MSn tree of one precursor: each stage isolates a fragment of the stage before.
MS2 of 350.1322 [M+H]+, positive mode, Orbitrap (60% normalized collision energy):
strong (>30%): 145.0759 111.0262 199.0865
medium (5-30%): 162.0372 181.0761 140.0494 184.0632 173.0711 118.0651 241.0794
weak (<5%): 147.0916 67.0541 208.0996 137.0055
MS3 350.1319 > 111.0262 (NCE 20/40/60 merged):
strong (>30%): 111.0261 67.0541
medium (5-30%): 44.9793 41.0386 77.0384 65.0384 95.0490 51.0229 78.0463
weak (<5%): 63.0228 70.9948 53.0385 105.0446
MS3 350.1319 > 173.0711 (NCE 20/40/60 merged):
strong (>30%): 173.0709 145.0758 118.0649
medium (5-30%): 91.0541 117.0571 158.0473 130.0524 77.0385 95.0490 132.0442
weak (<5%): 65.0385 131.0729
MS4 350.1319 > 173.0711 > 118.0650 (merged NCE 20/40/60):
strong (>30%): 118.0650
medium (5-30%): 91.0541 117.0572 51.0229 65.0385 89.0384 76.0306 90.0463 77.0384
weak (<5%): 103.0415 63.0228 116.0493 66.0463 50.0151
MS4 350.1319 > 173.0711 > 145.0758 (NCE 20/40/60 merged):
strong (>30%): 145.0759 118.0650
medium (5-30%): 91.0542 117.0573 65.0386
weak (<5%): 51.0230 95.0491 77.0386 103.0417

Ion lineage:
C20H20N3OS+ -(C14H13N3O)-> C6H7S+
C20H20N3OS+ -(C10H11NS)-> C10H9N2O+ -(C2HNO)-> C8H8N+
C20H20N3OS+ -(C10H11NS)-> C10H9N2O+ -(CO)-> C9H9N2+
1. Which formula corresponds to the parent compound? C20H19N3OS
2. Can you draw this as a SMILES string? Cn1ccc2cc(NC(=O)CC(c3ccsc3)n3cccc3)ccc21
